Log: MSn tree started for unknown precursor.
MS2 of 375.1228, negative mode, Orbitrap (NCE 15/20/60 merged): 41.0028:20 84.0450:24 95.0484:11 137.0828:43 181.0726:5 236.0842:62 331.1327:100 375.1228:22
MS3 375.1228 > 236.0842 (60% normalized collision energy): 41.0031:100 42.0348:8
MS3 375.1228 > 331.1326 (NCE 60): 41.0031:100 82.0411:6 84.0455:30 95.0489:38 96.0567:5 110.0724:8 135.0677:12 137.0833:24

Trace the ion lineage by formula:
C18H20ClN4O3- -(C5H5N3O2)-> C13H15ClNO-
C18H20ClN4O3- -(CO2)-> C17H20ClN4O-
adduct	[M-H]-
formula	C18H21ClN4O3
smiles	Cc1nnc2n1CC(C(=O)O)N(C(=O)CC(C)Cc1ccc(Cl)cc1)C2
